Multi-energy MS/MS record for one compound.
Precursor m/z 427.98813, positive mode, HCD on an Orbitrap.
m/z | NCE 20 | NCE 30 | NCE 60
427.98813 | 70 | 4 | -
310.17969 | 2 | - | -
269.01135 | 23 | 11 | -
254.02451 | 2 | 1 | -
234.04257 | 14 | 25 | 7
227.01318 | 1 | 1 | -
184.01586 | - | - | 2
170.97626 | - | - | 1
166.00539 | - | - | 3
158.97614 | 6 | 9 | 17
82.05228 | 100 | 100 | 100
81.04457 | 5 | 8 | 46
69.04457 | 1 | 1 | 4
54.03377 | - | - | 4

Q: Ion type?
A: [M+H]+
Q: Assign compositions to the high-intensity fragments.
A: 269.01135 C11H9Cl2N3O+, 234.04257 C11H9ClN3O+, 158.97614 C7H5Cl2+, 82.05228 C4H6N2+, 81.04457 C4H5N2+
Q: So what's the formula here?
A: C18H13Cl4N3O
Q: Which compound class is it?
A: Halobenzenes
Q: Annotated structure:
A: Clc1ccc(CON=C(Cn2ccnc2)c2ccc(Cl)cc2Cl)c(Cl)c1
Q: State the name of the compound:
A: oxiconazole
